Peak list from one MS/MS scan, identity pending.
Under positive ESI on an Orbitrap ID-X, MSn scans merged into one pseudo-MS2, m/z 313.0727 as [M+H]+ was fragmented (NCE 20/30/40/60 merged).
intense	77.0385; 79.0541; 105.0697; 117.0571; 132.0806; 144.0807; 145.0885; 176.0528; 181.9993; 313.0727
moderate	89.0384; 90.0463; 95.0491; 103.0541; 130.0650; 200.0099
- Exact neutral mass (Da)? 312.0657
- Give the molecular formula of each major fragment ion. 181.9993 C4H3F3N3S+, 144.0807 C10H10N+, 132.0806 C9H10N+
- Neutral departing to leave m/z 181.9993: C9H9N
- What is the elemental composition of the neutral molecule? C13H11F3N4S
- Substructures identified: thioether, benzene ring, trifluoromethyl
- Predicted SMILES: Cc1ccc(C2=Nn3c(nnc3C(F)(F)F)SC2)c(C)c1
